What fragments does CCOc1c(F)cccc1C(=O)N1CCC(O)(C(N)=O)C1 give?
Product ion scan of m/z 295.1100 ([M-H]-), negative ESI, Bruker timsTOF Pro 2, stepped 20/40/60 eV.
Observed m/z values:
111.0255	1.00 (C6H4FO-)
150.0362	0.47 (C8H5FNO-)
168.0468	0.60 (C8H7FNO2-)
176.0516	0.13 (C10H7FNO-)
204.0468	0.87 (C11H7FNO2-)
222.0575	0.62 (C11H9FNO3-)
249.0680	0.22 (C12H10FN2O3-)
250.0896	0.63 (C13H13FNO3-)
259.0894	0.21 (C14H12FN2O2-)
267.0794	0.63 (C12H12FN2O4-)
277.0992	0.19 (C14H14FN2O3-)
295.1108	0.97 (C14H16FN2O4-)
Ion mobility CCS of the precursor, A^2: 165.9
